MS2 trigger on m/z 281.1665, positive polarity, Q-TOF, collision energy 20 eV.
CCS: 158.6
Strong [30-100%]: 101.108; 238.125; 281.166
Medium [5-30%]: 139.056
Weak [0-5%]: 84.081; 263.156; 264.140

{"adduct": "[M+H]+", "fragments": "238.125 C13H17FNO2+; 139.056 C8H8FO+; 101.108 C5H13N2+", "formula": "C15H21FN2O2", "groups": "amide, methoxy, secondary amine, benzene ring, aryl fluoride", "smiles": "COc1ccc(CCC(=O)N2CCCNCC2)cc1F"}
